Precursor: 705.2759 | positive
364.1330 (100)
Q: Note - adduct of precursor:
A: [2M+Na]+
Q: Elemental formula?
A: C20H20FNO3
Q: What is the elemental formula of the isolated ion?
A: C40H40F2N2NaO6+
Q: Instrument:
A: Bruker timsTOF Pro 2
Q: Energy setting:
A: 20 eV
Q: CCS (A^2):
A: 253.1
